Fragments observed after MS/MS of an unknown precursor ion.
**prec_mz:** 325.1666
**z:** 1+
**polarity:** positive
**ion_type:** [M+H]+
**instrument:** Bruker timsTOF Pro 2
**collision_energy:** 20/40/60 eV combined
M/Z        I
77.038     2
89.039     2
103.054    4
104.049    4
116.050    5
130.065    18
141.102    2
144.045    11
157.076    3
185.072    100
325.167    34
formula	C18H20N4O2
smiles	Cc1[nH]c(-c2ccccc2)nc1C(=O)N1CCN2C(=O)CCC2C1
name	2-(5-methyl-2-phenyl-1H-imidazole-4-carbonyl)-octahydropyrrolo[1,2-a]pyrazin-6-one
